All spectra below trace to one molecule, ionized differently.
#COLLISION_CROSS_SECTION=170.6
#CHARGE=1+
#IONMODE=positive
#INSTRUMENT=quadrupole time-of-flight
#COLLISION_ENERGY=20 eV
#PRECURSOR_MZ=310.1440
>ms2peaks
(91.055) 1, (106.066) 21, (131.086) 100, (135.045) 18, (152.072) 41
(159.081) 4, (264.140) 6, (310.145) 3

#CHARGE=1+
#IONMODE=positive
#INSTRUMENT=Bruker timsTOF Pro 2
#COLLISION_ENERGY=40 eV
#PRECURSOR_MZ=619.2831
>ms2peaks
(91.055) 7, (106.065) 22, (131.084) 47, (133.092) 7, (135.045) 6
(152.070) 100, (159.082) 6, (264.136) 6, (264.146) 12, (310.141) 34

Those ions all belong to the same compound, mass 309.1367 from 310.1440 as [M+H]+, 309.1379 from 619.2831 as [2M+H]+.
{"formula": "C19H19NO3", "fragments": "from the [2M+H]+ precursor, 152.070 C8H10NO2+, 135.045 C8H7O2+, 131.084 C10H11+, 106.065 C7H8N+, 91.055 C7H7+", "smiles": "O=C(NC(C(=O)O)c1ccccc1)C1CCc2ccccc2C1"}
